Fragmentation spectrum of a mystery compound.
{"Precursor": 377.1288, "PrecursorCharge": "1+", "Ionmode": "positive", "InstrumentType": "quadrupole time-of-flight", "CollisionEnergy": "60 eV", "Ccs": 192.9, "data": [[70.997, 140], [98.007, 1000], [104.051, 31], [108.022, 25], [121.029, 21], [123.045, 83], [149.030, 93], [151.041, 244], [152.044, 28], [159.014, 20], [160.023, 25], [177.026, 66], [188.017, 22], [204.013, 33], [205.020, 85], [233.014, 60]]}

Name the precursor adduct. [M+H]+
So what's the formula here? C17H20N4O4S
What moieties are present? amide, methoxy, urea, benzene ring, pyrrolidine, thiazole
Canonical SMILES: COc1cc(C(=O)N2CCC(NC(N)=O)C2)ccc1OCc1cscn1
What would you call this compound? (1-{3-methoxy-4-[(1,3-thiazol-4-yl)methoxy]benzoyl}pyrrolidin-3-yl)urea
